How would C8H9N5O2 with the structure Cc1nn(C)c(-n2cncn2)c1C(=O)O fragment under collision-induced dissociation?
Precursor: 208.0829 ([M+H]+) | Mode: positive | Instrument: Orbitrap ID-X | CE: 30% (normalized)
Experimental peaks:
**+++ >30%** 163.0615
**++ 5-30%** 138.0662 164.0455 190.0724 208.0831
**+ <5%** 136.0506
